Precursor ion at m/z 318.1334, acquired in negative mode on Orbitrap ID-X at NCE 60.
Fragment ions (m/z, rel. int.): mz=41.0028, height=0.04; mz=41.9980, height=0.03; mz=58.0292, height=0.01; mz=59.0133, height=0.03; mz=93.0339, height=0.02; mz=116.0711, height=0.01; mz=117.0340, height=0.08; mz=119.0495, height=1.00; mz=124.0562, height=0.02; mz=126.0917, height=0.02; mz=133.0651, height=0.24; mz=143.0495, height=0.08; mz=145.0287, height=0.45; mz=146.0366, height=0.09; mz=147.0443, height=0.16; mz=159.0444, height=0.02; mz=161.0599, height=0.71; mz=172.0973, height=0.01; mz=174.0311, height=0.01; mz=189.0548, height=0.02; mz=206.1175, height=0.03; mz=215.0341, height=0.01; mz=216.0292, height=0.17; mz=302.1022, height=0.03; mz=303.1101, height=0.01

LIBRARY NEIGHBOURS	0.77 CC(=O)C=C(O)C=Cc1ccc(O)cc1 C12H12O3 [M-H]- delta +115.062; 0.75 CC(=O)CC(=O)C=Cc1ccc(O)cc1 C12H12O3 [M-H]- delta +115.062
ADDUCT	[M-H]-
FORMULA	C17H21NO5
SMILES	CCOCCCN1C(=O)C(O)=C(C(C)=O)C1c1ccc(O)cc1
NAME	4-acetyl-1-(3-ethoxypropyl)-3-hydroxy-5-(4-hydroxyphenyl)-1,5-dihydro-2H-pyrrol-2-one
